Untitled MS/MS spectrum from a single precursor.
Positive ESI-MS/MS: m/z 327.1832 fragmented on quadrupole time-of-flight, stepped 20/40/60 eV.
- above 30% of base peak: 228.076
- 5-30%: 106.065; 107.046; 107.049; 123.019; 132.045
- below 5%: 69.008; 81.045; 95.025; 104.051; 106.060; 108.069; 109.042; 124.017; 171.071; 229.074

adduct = [M+H]+
neutral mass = 326.1743
fragments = 228.076 C12H10N3O2+, 132.045 C8H6NO+, 123.019 C5H3N2O2+, 106.065 C7H8N+, 104.051 C7H6N+
formula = C18H22N4O2
rdbe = 10
smiles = CC1CCN(Cc2ccc(NC(=O)c3ccc(=O)[nH]n3)cc2)CC1
